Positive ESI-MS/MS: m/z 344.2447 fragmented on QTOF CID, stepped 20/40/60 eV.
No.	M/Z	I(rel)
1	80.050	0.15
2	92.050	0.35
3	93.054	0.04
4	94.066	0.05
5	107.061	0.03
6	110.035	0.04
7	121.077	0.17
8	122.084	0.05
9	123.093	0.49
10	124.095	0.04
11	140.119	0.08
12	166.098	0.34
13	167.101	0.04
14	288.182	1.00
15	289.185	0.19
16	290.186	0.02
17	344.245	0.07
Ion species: [M+H]+. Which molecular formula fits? C19H29N5O. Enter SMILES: CN(Cc1ccncc1)C(=O)Nc1cc(C(C)(C)C)nn1C(C)(C)C.
